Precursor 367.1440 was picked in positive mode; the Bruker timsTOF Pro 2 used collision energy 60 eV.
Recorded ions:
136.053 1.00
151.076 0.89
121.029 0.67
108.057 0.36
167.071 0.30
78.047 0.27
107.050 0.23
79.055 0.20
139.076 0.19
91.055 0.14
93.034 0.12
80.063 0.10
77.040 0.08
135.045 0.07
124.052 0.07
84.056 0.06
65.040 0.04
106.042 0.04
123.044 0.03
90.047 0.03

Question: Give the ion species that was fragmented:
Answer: [M+H]+
Question: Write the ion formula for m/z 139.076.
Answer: C8H11O2+
Question: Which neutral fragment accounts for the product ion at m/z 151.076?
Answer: C7H12N4O2S
Question: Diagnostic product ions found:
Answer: 77.040 = phenyl
Question: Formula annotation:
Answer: C16H22N4O4S
Question: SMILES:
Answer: COc1cc(C)c(S(=O)(=O)N2CCCC2c2nncn2C)cc1OC
